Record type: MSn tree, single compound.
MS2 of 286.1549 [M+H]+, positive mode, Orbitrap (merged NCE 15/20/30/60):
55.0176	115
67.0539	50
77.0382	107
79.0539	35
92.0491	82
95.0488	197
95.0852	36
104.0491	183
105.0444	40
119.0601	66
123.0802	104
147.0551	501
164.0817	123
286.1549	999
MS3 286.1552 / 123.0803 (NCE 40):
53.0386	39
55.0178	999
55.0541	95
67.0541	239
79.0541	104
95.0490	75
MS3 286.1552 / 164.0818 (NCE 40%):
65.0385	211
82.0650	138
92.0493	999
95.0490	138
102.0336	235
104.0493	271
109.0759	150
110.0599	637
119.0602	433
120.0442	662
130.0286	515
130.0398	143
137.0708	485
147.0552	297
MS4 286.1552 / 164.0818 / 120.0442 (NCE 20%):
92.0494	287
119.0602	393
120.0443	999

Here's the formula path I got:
C16H20N3O2+, minus C8H9N3O gives C8H11O+
C16H20N3O2+, minus C8H10O gives C8H10N3O+, minus CH4N2 gives C7H6NO+
formula	C16H19N3O2
smiles	C(=O)(NCc1ccc2c(N)noc2c1)C1CC12CCCC2
